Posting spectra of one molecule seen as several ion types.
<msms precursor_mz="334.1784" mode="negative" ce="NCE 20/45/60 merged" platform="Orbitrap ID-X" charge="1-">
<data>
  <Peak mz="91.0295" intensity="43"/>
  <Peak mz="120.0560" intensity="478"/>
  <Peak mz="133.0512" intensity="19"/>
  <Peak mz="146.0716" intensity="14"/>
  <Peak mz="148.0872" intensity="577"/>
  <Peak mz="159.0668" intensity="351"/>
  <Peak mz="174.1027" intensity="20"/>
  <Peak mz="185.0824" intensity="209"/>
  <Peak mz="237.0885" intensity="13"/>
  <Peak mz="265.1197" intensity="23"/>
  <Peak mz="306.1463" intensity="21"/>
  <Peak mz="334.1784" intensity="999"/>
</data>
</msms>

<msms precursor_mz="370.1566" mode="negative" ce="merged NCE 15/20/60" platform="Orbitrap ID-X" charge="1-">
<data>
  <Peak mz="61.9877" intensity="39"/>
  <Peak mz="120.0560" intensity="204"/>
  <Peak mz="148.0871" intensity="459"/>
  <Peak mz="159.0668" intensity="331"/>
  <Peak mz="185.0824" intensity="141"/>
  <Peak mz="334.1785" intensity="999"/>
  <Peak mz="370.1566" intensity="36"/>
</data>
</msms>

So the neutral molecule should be 335.1857 from 334.1784 as [M-H]-; 335.1872 from 370.1566 as [M+Cl]-.
{"formula": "C18H21N7", "fragments": "from the [M-H]- precursor, 185.0824 C10H9N4-; 159.0668 C8H7N4-; 148.0872 C8H10N3-; 120.0560 C6H6N3-; 91.0295 C5H3N2-", "smiles": "c1nc(C2CCC2)cc(N2CCN(c3ncnc4cc[nH]c34)CC2)n1"}
